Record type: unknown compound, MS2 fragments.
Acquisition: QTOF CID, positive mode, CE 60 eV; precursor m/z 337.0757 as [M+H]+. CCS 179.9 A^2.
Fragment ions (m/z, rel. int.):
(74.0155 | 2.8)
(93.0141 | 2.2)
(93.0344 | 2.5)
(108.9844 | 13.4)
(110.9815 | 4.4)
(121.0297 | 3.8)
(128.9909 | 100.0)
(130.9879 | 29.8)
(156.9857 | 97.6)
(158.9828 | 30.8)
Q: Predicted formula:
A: C16H14ClFN2O3
Q: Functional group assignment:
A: amide, benzene ring, aryl fluoride, aryl chloride
Q: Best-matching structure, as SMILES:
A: CON(C)C(=O)c1ccc(NC(=O)c2cc(Cl)ccc2F)cc1
Q: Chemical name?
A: 5-chloro-2-fluoro-N-{4-[methoxy(methyl)carbamoyl]phenyl}benzamide
